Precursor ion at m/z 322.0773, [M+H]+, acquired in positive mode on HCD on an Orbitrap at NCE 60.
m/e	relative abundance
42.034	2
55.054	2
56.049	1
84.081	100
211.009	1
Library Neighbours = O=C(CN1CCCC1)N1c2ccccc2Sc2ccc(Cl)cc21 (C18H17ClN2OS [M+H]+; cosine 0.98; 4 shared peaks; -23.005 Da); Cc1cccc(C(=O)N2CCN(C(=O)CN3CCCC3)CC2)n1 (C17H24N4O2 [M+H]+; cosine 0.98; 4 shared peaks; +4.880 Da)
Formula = C15H16ClN3OS
Precursor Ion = C15H17ClN3OS+
Fragments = 84.081 C5H10N+
Smiles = O=C(CN1CCCC1)Nc1nc(-c2ccc(Cl)cc2)cs1
